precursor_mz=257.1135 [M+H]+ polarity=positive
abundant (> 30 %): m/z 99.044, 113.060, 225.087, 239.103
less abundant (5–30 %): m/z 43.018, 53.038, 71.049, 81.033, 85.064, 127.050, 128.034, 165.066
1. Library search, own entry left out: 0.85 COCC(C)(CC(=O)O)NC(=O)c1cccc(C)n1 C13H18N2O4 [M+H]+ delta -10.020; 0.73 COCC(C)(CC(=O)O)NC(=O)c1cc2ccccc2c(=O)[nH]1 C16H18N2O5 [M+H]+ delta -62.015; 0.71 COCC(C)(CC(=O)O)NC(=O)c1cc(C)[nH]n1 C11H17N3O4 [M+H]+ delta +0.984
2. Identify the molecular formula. C11H16N2O5
3. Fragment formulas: 239.103 C11H15N2O4+; 225.087 C10H13N2O4+; 128.034 C5H6NO3+; 113.060 C6H9O2+; 99.044 C5H7O2+
4. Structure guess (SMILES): COCC(C)(CC(=O)O)NC(=O)c1cc(C)on1
5. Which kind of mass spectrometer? Orbitrap ID-X
6. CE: NCE 15/20/60 merged
